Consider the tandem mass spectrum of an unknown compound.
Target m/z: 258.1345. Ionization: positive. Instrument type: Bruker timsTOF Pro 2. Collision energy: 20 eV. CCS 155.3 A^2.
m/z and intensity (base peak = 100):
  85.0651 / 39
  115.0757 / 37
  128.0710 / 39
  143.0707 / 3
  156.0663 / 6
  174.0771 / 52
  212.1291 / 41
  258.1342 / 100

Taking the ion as [M+H]+, the neutral mass is 258.1345 - 1.0073 = 257.1272 Da.
How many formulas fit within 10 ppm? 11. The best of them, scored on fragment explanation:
C12H19NO5 +3.5 ppm, 100%
C10H21F2NO2S +4.3 ppm, 82%
C10H16FN5O2 -6.1 ppm, 53%
C12H19NO5 was retained as the molecular formula: +3.5 ppm, RDBE 4, best fragment agreement.
Can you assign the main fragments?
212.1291 C11H18NO3+, loss of formic acid (or H2O + CO) (CH2O2)
174.0771 C7H12NO4+, loss of C5H8O
156.0663 C7H10NO3+, loss of C5H10O2
143.0707 C7H11O3+, loss of C5H9NO2
128.0710 C6H10NO2+, loss of C6H10O3
115.0757 C6H11O2+, loss of C6H9NO3
85.0651 C5H9O+, loss of C7H11NO4
Possible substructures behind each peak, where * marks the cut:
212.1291 *C1CCCN1C(=O)COCC1CCCO1
174.0771 *OCC(=O)N1CCCC1C(=O)O
156.0663 *CC(=O)N1CCCC1C(=O)O
143.0707 *C(=O)COCC1CCCO1
Record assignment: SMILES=C1CCN(C(=O)COCC2CCCO2)C1C(=O)O; formula=C12H19NO5
